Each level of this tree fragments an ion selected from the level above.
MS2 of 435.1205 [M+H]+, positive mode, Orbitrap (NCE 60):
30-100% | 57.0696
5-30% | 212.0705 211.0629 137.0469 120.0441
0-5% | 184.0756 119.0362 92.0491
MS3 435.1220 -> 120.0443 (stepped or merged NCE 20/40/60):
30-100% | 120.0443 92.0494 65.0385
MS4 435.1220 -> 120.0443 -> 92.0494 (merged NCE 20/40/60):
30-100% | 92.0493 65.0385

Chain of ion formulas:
C20H23N2O7S+ -(C13H17NO6S)-> C7H6NO+ -(CO)-> C6H6N+
Formula	C20H22N2O7S
Name	Sivelestat
Smiles	CC(C)(C)C(=O)Oc1ccc(S(=O)(=O)Nc2ccccc2C(=O)NCC(=O)O)cc1
